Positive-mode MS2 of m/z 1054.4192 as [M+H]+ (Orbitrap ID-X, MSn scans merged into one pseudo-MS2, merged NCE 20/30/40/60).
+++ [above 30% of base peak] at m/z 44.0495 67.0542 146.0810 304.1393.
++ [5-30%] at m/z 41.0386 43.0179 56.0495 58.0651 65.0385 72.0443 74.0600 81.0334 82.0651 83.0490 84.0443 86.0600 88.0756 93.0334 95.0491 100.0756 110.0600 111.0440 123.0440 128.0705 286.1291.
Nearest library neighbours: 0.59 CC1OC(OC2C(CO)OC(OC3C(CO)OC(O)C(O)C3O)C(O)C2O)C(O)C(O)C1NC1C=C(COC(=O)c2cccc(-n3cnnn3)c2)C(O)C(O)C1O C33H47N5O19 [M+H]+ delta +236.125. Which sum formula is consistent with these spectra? C42H71NO29. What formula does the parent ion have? C42H72NO29+. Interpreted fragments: 123.0440 C7H7O2+, 111.0440 C6H7O2+, 95.0491 C6H7O+, 93.0334 C6H5O+, 81.0334 C5H5O+, 67.0542 C5H7+, 65.0385 C5H5+, 41.0386 C3H5+. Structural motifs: ester, alcohol, secondary amine, glycoside. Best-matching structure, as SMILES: CC(C)CC(=O)OC1OC(CO)C(OC2OC(C)C(NC3C=C(CO)C(OC4OC(CO)C(OC5OC(CO)C(OC6OC(CO)C(O)C(O)C6O)C(O)C5O)C(O)C4O)C(O)C3O)C(O)C2O)C(O)C1O.
